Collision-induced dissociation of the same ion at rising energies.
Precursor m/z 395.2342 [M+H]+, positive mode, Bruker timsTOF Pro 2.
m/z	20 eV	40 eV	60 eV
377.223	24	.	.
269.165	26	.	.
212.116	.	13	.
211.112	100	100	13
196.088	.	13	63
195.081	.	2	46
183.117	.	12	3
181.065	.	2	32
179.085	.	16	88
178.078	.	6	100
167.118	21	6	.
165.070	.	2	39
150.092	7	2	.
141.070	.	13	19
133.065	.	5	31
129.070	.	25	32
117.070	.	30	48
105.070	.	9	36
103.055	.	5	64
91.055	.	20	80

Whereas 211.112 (C15H15O+) is the most intense fragment under gentle conditions, 178.078 (C14H10+) prevails under harsh ones.
Which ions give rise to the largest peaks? 377.223 C24H29N2O2+; 269.165 C17H21N2O+; 211.112 C15H15O+; 196.088 C14H12O+; 195.081 C14H11O+; 183.117 C14H15+; 179.085 C14H11+; 178.078 C14H10+
Which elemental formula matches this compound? C24H30N2O3
Structure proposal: COc1ccc(C(Cc2ccccc2)NC(=O)N2CCC(O)(C3CC3)CC2)cc1
